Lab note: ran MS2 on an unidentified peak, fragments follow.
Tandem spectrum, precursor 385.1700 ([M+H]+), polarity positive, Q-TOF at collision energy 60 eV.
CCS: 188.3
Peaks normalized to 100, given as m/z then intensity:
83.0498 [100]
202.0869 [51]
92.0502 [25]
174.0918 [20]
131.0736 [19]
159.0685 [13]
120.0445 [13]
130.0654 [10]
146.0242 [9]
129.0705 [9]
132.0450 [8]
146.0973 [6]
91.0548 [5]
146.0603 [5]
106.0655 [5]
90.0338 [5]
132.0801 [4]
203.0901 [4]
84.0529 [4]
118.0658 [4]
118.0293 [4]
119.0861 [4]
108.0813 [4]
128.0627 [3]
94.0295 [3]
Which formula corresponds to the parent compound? C20H24N4O2S. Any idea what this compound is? 3-(2-methylcyclopropaneamido)-N-[5-(piperidin-4-yl)-1,3-thiazol-2-yl]benzamide. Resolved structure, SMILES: CC1CC1C(=O)Nc1cccc(C(=O)Nc2ncc(C3CCNCC3)s2)c1.
